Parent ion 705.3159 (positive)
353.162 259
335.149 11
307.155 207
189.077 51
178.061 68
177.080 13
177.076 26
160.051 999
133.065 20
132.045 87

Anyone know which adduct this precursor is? [2M+H]+
Suggest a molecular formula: C19H20N4O3
Can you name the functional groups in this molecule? carboxylic acid, amide, benzene ring
Translate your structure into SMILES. CCC(CNC(=O)c1ccc2c(c1)nnn2C)(C(=O)O)c1ccccc1
What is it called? 2-{[(1-methyl-1H-1,2,3-benzotriazol-5-yl)formamido]methyl}-2-phenylbutanoic acid
Instrument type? Bruker timsTOF Pro 2
Which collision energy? 60 eV
Collision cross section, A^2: 255.0
